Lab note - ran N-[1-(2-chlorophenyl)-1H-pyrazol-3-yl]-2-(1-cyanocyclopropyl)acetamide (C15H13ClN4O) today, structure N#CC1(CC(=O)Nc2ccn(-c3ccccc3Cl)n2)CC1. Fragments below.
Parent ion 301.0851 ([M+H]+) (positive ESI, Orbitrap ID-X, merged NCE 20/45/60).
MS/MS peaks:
53.0385 30
80.0493 20
117.0572 5
142.0525 15
177.0214 7
194.0478 14
204.0323 13
222.0429 8
242.0480 8
256.0634 11
283.0746 21
301.0850 100
